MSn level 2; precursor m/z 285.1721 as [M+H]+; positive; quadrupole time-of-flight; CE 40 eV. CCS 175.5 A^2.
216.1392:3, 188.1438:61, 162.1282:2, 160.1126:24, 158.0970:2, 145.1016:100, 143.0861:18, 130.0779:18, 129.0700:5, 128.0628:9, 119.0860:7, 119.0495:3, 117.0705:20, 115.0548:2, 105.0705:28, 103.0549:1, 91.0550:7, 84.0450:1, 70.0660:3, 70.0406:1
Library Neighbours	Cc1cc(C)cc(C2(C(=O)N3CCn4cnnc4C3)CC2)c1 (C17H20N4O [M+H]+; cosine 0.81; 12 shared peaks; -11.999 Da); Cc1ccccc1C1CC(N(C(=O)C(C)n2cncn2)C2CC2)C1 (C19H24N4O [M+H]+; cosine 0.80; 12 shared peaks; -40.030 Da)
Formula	C16H20N4O
Smiles	Cc1ccccc1C1CCN(C(=O)C(C)n2cncn2)C1
Name	1-[3-(2-methylphenyl)pyrrolidin-1-yl]-2-(1H-1,2,4-triazol-1-yl)propan-1-one
